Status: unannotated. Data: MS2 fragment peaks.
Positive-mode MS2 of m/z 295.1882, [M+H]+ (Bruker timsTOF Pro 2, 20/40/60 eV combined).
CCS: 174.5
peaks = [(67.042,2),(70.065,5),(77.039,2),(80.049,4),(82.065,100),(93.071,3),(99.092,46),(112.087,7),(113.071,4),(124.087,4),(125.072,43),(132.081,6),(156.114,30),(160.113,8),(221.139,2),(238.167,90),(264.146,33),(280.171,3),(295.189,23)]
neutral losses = CH5N (methylamine) to 264.146
formula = C13H22N6O2
smiles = CNC(=O)NC1CCN(CC(=O)Nc2cc(C)nn2C)C1
name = N-(1,3-dimethyl-1H-pyrazol-5-yl)-2-{3-[(methylcarbamoyl)amino]pyrrolidin-1-yl}acetamide
